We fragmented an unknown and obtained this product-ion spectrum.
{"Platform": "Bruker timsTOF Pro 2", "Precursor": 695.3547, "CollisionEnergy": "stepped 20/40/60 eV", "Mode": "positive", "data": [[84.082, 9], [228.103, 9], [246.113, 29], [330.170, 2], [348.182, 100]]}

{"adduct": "[2M+H]+", "formula": "C19H25NO5", "groups": "carboxylic acid, amide, benzene ring, piperidine", "smiles": "O=C(O)c1cccc(CC(=O)N2CCC(OCC3CCCO3)CC2)c1"}
